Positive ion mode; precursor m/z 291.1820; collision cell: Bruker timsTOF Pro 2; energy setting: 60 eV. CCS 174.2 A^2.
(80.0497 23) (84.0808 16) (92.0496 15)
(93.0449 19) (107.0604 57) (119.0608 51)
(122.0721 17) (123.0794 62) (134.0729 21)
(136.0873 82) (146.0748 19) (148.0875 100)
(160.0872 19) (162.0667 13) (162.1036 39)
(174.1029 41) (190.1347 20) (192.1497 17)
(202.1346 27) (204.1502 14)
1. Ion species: [M+H]+
2. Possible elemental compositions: C15H22N4O2 (+1.5 ppm), C15H30OS2 (+3.2 ppm), C14H26O6 (+6.2 ppm); 11 CHNOPSFCl formulas within 10 ppm
3. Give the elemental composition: C15H22N4O2
4. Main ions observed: 174.1029 C10H12N3+, 148.0875 C8H10N3+, 136.0873 C7H10N3+, 119.0608 C7H7N2+, 107.0604 C6H7N2+
5. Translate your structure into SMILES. CC(=O)NCC(=O)Nc1cnc(N2CCCCC2)c(C)c1
